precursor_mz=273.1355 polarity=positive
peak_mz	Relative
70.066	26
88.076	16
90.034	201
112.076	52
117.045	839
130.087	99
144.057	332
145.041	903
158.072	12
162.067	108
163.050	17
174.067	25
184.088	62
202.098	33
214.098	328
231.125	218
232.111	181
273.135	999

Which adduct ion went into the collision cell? [M+H]+. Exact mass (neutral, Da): 272.1273. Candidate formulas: C12H21N2O3P (-2.8 ppm), C14H16N4O2 (+3.3 ppm), C13H21ClN2O2 (-3.4 ppm), C13H20O6 (+8.2 ppm), C11H20N4O2S (-9.1 ppm); 19 CHNOPSFCl formulas within 10 ppm. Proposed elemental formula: C14H16N4O2. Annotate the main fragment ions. 231.125 C12H15N4O+, 214.098 C12H12N3O+, 145.041 C8H5N2O+, 144.057 C8H6N3+, 117.045 C7H5N2+. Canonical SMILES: CC(=O)N1CC(C)(NC(=O)c2cc3cccn3cn2)C1. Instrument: Bruker timsTOF Pro 2. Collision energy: stepped 20/40/60 eV. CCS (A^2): 161.2.
